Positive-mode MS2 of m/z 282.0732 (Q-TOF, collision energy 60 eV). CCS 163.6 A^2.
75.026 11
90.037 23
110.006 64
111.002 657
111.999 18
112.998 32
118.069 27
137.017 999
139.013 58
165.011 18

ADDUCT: [M+H]+
NEUTRAL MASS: 281.0657
FORMULA: C12H15N3OS2
FRAGMENTS: 137.017 C6H5N2S+, 110.006 C5H4NS+
SMILES: O=C(Cc1cn2ccsc2n1)N1CCCSCC1
